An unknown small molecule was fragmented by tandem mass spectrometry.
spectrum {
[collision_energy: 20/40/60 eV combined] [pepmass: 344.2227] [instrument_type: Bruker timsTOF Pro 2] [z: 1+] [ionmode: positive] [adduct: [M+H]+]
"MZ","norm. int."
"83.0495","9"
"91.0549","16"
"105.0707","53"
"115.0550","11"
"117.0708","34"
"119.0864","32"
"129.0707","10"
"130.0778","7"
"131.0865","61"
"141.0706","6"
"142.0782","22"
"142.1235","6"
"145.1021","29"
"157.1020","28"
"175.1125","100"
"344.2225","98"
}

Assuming [M+H]+, subtracting the adduct gives 344.2227 - 1.0073 = 343.2154 Da for the neutral.
Of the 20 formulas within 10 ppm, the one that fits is C21H29NO3 (+2.0 ppm, RDBE 8).
Interpretation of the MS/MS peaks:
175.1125 C12H15O+, loss of C9H15NO2
131.0865 C10H11+, loss of C11H19NO3
119.0864 C9H11+, loss of C12H19NO3
117.0708 C9H9+, loss of C12H21NO3
105.0707 C8H9+, loss of C13H21NO3
Hit: 2-cyclobutyl-4-[4-(2-methylphenyl)oxane-4-carbonyl]morpholine, C21H29NO3, Cc1ccccc1C1(C(=O)N2CCOC(C3CCC3)C2)CCOCC1
